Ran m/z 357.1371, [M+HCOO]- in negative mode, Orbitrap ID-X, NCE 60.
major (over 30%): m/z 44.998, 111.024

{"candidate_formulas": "C17H17FN4O (+0.8 ppm), C9H18F6N4O (+1.3 ppm), C17H25FS2 (+2.3 ppm); 16 CHNOPSFCl formulas within 5 ppm", "formula": "C17H17FN4O", "smiles": "c1(F)ccc(OCCNc2nccn3nc(C4CC4)cc23)cc1"}
